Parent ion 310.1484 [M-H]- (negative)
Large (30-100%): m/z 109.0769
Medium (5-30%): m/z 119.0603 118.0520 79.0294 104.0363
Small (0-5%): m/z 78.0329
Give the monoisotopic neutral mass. 311.1558
Neutral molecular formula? C14H19F2N5O
Structure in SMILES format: Cc1nn(C)c(NC(=O)Cc2c(C)nn(C(F)F)c2C)c1C
Instrument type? Bruker timsTOF Pro 2
CE: 60 eV
Collision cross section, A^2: 195.9
